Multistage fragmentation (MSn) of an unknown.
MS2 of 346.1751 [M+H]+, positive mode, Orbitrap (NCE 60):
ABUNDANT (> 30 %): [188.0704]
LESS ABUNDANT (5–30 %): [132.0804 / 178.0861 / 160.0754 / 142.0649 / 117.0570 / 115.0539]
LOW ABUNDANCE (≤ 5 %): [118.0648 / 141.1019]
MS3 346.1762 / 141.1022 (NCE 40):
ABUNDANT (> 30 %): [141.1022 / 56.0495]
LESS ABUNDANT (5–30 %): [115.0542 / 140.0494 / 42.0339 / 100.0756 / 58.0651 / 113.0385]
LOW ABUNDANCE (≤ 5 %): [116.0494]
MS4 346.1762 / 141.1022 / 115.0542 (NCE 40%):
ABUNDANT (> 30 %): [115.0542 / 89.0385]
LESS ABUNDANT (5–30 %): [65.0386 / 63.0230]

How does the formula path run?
C18H24N3O4+, minus C11H11NO3 gives C7H13N2O+
FORMULA: C18H23N3O4
SMILES: CC(=O)NCC1CN(C(=O)c2ccc3c(c2)CCC(=O)N3C)CCO1
NAME: N-{[4-(1-methyl-2-oxo-1,2,3,4-tetrahydroquinoline-6-carbonyl)morpholin-2-yl]methyl}acetamide
